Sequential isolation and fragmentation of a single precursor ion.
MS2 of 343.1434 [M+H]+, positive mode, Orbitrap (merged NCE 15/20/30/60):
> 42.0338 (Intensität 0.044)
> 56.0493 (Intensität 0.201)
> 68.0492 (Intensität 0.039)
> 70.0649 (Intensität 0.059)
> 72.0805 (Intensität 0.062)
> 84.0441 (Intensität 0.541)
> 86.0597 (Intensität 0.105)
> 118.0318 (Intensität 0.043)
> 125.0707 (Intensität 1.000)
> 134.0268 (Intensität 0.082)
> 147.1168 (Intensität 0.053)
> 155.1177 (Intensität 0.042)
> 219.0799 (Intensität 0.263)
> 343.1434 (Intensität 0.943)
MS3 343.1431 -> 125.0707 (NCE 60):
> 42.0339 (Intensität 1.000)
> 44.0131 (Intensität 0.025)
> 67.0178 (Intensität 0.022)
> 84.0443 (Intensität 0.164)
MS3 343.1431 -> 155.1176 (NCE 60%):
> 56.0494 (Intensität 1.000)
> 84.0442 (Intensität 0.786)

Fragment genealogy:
C14H23N4O4S+ -(C8H14N2O3S)-> C6H9N2O+
Question: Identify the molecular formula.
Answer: C14H22N4O4S
Question: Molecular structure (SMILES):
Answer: Cc1cc(OC2CCN(S(=O)(=O)N3CCOCC3)C2)nc(C)n1
Question: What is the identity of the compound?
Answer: 4-({3-[(2,6-dimethylpyrimidin-4-yl)oxy]pyrrolidin-1-yl}sulfonyl)morpholine
